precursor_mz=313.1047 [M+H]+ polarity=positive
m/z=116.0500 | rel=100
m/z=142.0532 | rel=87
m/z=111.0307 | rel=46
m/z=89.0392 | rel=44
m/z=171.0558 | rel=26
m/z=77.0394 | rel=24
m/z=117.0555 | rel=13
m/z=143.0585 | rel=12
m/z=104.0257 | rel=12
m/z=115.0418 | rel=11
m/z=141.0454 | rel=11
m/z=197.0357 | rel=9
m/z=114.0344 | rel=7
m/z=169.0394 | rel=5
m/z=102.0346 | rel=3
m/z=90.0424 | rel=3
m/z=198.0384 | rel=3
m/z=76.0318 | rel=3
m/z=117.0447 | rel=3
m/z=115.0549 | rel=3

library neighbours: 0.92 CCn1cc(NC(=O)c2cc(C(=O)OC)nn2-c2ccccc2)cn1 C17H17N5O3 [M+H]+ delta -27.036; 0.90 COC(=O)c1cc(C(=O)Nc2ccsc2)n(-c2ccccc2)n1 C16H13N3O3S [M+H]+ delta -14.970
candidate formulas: C11H21O8P (+0.1 ppm), C14H12N6O3 (+1.1 ppm), C11H13FN6O4 (-2.6 ppm), C6H16F4N6O2S (-5.6 ppm), C14H15ClF2N4 (+6.7 ppm); 55 CHNOPSFCl formulas within 10 ppm
formula: C14H12N6O3
diagnostic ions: 77.0394 = phenyl
rdbe: 12
smiles: COC(=O)c1cc(C(=O)Nc2nnc[nH]2)n(-c2ccccc2)n1
instrument: Bruker timsTOF Pro 2
collision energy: 60 eV
ccs: 177.0
